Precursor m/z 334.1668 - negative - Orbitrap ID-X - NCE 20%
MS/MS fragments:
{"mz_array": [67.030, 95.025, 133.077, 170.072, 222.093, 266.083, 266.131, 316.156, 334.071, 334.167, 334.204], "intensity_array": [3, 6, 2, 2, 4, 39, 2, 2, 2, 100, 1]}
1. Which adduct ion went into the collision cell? [M-H]-
2. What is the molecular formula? C19H21N5O
3. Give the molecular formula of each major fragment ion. 95.025 C4H3N2O-
4. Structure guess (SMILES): n1cc(N2CCC(C(O)c3ncc[nH]3)CC2)ncc1-c1ccccc1
